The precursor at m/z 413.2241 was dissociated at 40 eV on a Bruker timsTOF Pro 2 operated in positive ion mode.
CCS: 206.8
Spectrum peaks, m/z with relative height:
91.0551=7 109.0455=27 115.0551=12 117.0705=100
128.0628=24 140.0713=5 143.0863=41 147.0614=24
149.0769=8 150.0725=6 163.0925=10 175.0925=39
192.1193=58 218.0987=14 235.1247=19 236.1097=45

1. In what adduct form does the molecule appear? [M+H]+
2. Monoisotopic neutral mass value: 412.2162
3. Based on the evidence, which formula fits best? C24H29FN2O3
4. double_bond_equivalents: 11
5. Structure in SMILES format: O=C(NC1CCOC(c2ccccc2)C1)N1CCC(O)(Cc2ccc(F)cc2)CC1
